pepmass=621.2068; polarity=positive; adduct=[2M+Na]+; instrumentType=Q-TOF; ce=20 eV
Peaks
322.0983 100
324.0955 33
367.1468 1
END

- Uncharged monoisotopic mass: 299.1088
- Elemental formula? C15H19ClFNO2
